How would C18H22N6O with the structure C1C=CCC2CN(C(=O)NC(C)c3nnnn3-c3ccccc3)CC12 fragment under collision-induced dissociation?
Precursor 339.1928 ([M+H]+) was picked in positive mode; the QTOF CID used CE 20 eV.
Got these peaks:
79.0545 ; intensité 3 (C6H7+)
107.0858 ; intensité 7 (C8H11+)
124.1125 ; intensité 13 (C8H14N+)
145.0764 ; intensité 2 (C9H9N2+)
150.0919 ; intensité 100 (C9H12NO+)
193.1340 ; intensité 11 (C11H17N2O+)
216.0884 ; intensité 11 (C10H10N5O+)
339.1927 ; intensité 9 (C18H23N6O+)
